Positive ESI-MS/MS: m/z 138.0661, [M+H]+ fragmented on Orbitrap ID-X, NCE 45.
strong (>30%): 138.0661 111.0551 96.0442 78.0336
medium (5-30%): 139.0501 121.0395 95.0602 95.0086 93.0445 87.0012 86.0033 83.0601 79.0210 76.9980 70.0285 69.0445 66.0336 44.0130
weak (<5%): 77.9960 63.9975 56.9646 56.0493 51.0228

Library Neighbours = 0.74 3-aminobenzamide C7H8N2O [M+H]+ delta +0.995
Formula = C6H7N3O
Precursor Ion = C6H8N3O+
Fragments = 121.0395 C6H5N2O+, 95.0602 C5H7N2+, 93.0445 C5H5N2+, 78.0336 C5H4N+, 44.0130 CH2NO+
